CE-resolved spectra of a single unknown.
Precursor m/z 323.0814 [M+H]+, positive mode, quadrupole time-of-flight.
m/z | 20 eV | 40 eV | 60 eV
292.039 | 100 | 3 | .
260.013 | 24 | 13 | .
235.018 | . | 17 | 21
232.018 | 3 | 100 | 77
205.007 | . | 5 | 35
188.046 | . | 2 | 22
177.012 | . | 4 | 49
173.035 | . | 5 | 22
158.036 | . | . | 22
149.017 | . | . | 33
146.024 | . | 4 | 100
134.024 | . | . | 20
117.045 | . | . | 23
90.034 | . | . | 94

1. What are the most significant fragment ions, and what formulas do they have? 292.039 C12H10N3O4S+, 260.013 C11H6N3O3S+, 235.018 C10H7N2O3S+, 232.018 C10H6N3O2S+, 205.007 C9H5N2O2S+, 188.046 C9H6N3O2+, 177.012 C8H5N2OS+, 173.035 C9H5N2O2+
2. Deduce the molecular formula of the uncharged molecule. C13H14N4O4S
3. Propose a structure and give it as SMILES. CNC(=O)CSc1nc2nc(C)cc(C(=O)OC)c2c(=O)[nH]1
